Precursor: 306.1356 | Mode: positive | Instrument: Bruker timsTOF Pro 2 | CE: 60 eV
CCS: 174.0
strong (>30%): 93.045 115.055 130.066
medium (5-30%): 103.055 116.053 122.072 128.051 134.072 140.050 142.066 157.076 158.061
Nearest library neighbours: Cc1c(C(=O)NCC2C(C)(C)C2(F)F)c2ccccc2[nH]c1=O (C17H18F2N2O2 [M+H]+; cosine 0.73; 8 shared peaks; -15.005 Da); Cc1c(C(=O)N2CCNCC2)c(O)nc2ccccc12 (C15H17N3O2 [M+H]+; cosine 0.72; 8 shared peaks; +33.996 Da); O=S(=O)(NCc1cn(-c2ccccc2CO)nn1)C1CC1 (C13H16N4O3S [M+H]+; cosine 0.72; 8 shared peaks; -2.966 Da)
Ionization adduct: [M+H]+
Identify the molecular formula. C17H15N5O
Annotated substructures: lactam, nitrile, benzene ring, pyrrolidine, pyrimidine
Common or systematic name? 1'-(4-methylpyrimidin-2-yl)-2-oxo-1,2-dihydrospiro[indole-3,3'-pyrrolidine]-4'-carbonitrile
Structure, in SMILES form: Cc1ccnc(N2CC(C#N)C3(C2)C(=O)Nc2ccccc23)n1
